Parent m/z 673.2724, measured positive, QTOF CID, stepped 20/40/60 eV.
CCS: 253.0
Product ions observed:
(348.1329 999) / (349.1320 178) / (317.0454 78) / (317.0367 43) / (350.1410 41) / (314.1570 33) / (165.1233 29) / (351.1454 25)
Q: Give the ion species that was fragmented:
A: [2M+Na]+
Q: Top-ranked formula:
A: C18H19N3O3
Q: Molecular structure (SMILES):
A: c1cccc2occ(C(=O)NC3CCCOC3c3cnn(C)c3)c12
